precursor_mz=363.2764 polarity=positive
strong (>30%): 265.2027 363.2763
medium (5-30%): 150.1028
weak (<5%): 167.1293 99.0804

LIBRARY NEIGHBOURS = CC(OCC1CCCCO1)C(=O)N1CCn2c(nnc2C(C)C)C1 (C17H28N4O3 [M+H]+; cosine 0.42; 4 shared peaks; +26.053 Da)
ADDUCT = [M+H]+
NEUTRAL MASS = 362.2682
CANDIDATE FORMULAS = C20H34N4O2 (+2.6 ppm), C13H31FN10O (+6.9 ppm), C15H32F2N8 (-7.4 ppm); 13 CHNOPSFCl formulas within 10 ppm
FORMULA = C20H34N4O2
SMILES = Cn1cc(C2CN(C(=O)CC(C)(C)C)CC2NC(=O)CC(C)(C)C)cn1
INSTRUMENT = Bruker timsTOF Pro 2
COLLISION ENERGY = 20 eV
CCS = 197.6
